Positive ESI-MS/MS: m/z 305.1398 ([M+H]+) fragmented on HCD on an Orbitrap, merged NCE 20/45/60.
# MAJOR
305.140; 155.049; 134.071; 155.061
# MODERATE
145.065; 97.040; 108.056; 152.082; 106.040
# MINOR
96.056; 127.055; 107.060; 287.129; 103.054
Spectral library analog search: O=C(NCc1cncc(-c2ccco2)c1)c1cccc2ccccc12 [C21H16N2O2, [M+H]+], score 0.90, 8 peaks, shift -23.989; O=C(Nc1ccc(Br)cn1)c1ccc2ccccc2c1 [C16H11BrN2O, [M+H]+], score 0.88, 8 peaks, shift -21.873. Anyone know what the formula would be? C18H16N4O. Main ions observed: 155.049 C11H7O+, 134.071 C7H8N3+, 108.056 C5H6N3+, 106.040 C5H4N3+, 97.040 C4H5N2O+. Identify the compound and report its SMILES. O=C(c1cccc2ccccc12)N1CC(Nc2ncccn2)C1.
